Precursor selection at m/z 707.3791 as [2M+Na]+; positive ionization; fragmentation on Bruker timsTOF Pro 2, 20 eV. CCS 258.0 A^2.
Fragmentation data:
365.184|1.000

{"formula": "C20H26N2O3", "fragments": "365.184 C20H26N2NaO3+"}
